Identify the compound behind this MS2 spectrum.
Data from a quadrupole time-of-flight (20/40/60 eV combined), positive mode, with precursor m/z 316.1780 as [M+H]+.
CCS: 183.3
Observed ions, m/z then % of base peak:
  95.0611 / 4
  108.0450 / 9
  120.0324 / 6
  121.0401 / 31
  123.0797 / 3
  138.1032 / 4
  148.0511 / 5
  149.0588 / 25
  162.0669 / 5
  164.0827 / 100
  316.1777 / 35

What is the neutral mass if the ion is [M+H]+? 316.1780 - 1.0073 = 315.1707 Da.
Formula: C16H21N5O2, +3.8 ppm, RDBE 9 (one of 22 candidates at 10 ppm).
Sub-formulas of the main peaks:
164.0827 C8H10N3O+, loss of C8H12N2O
162.0669 C8H8N3O+, loss of C8H14N2O
148.0511 C7H6N3O+, loss of C9H16N2O
138.1032 C7H12N3+, loss of C9H10N2O2
121.0401 C6H5N2O+, loss of C10H17N3O
108.0450 C6H6NO+, loss of C10H16N4O
95.0611 C5H7N2+, loss of C11H15N3O2
Pieces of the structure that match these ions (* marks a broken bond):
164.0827 *C(=O)Nc1ccc(N(C)C)nc1
162.0669 *C(=O)Nc1ccc(N(C)C)nc1
138.1032 *Nc1ccc(N(C)C)nc1
95.0611 *Nc1ccc(*)nc1
Solution: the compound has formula C16H21N5O2 and SMILES CCOc1ncccc1CNC(=O)Nc1ccc(N(C)C)nc1.
Other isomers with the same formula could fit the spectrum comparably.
